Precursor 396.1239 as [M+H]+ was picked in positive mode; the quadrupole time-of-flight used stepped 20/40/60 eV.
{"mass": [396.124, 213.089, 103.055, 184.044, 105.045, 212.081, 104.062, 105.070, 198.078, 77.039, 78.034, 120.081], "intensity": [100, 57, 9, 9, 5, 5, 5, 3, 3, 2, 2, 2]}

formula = C18H17N7O2S
fragments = 213.089 C10H9N6+, 184.044 C8H10NO2S+, 105.070 C8H9+, 104.062 C8H8+, 103.055 C8H7+
smiles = CC(Nc1ccc2nnc(-c3ccccn3)n2n1)c1cccc(S(N)(=O)=O)c1
